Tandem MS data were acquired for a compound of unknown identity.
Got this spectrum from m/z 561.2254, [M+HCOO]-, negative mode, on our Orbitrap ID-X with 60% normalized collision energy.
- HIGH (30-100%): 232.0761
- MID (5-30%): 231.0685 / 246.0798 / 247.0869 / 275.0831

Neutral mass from [M+HCOO]-: 561.2254 - 44.9982 = 516.2272 Da.
For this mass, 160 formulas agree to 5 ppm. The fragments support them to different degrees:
C27H33FN2O7 0.0 ppm, 100%
C31H28N6O2 -0.3 ppm, 100%
C31H36N2OS2 +0.6 ppm, 100%
Equal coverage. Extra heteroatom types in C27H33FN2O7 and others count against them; C31H28N6O2 stands (-0.3 ppm, RDBE 21).
Fragment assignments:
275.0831 C17H11N2O2-, loss of C15H18N4O2
247.0869 C16H11N2O-, loss of C16H18N4O3
232.0761 C16H10NO-, loss of C16H19N5O3
Substructure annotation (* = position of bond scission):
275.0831 *Cc1[nH]c2ccccc2c1C1NC(=O)c2ccc(O)cc21
247.0869 *c1ccc2c(c1)C(c1c(*)[nH]c3ccccc13)NC2=O
Identify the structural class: Organoheterocyclic compounds > Isoindoles and derivatives > Isoindolines
The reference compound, Cn1cnc(Cn2ccc3ccc(CNCc4[nH]c5ccccc5c4C4NC(=O)c5ccc(O)cc54)cc32)c1, has the formula C31H28N6O2.
Why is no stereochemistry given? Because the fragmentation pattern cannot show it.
